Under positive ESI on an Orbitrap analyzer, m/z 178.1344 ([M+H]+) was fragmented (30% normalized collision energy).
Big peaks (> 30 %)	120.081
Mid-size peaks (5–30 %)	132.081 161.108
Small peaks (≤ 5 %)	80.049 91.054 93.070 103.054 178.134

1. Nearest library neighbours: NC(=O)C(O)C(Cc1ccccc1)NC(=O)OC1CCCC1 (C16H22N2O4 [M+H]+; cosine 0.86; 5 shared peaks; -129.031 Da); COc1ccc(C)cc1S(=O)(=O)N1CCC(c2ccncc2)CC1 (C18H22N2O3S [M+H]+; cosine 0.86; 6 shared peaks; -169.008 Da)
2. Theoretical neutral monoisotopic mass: 177.1266
3. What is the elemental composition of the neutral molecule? C10H15N3
4. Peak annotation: 161.108 C10H13N2+; 132.081 C9H10N+; 120.081 C8H10N+
5. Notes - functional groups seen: primary amine; benzene ring
6. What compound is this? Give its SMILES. CC(N)=NCc1cccc(CN)c1
